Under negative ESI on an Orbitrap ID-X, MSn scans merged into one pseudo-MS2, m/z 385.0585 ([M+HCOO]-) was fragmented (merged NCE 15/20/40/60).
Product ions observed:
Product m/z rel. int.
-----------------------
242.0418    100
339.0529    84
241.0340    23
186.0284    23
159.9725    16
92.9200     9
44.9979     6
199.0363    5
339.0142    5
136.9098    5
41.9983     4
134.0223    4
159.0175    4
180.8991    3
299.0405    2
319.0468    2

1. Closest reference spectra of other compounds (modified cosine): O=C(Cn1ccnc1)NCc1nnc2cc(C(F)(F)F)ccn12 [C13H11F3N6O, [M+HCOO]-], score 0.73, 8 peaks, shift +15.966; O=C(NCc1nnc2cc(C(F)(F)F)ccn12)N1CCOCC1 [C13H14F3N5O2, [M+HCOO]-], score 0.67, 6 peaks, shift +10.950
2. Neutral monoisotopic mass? 340.0606
3. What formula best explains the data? C14H11F3N4OS
4. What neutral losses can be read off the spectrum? CH2O2 (formic acid from the adduct) to 339.0529
5. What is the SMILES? O=C(Cc1ccsc1)NCc1nnc2cc(C(F)(F)F)ccn12
